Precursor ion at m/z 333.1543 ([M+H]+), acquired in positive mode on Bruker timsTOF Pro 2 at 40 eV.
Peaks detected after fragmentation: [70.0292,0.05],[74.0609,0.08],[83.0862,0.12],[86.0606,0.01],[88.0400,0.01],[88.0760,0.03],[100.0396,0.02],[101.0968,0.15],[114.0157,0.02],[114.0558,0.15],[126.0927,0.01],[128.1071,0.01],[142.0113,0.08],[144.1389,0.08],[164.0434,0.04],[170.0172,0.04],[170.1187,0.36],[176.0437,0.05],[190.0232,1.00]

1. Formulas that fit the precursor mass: C17H21FN4S (-0.2 ppm), C14H19F3N4O2 (+3.0 ppm), C12H25FO9 (-3.7 ppm), C14H28ClF2O2P (-4.0 ppm); 50 CHNOPSFCl formulas within 10 ppm
2. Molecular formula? C14H19F3N4O2
3. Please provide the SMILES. C1COC(C(C)(C)C)CN1C(=O)Nc1ccc(C(F)(F)F)nn1
